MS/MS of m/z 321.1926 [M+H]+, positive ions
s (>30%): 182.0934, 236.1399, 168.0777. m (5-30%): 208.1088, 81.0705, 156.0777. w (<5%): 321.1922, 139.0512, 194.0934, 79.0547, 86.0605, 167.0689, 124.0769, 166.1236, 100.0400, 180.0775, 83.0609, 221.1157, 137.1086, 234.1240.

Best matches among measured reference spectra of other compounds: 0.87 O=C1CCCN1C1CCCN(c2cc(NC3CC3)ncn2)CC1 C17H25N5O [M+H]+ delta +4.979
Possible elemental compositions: C16H24N4O3 (+1.5 ppm), C14H26F2N4S (+2.2 ppm), C14H29N2O4P (-3.7 ppm), C11H25ClN8O (+4.2 ppm), C11H22F2N8O (-9.8 ppm); 20 CHNOPSFCl formulas within 10 ppm
What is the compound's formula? C16H24N4O3
Contained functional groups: lactam, methoxy, pyrimidine
Annotation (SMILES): COc1cc(OC)nc(N2CCCC(N3CCCC3=O)CC2)n1
MS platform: Bruker timsTOF Pro 2
CE: 40 eV
Collision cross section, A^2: 170.8
